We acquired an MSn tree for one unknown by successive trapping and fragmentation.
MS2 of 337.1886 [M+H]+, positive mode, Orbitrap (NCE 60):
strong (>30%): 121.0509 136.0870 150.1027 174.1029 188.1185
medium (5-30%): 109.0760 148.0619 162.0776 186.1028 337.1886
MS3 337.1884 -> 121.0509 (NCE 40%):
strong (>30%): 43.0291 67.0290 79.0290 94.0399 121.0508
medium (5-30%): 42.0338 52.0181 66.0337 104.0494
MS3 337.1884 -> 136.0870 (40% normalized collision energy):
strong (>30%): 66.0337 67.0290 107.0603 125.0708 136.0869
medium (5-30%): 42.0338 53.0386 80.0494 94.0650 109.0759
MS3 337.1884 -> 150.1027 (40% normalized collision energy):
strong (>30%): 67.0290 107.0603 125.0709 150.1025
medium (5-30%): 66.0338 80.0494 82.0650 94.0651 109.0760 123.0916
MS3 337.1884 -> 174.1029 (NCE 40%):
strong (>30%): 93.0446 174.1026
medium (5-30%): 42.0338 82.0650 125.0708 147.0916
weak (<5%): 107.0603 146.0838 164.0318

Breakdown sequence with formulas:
C17H21N8+ -(C12H16N4)-> C5H5N4+
C17H21N8+ -(C10H11N5)-> C7H10N3+
C17H21N8+ -(C9H9N5)-> C8H12N3+
C17H21N8+ -(C7H9N5)-> C10H12N3+
1. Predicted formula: C17H20N8
2. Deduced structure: c1(N2CC3CN(c4ccc5nncn5n4)CC3C2)nc(C)cc(C)n1
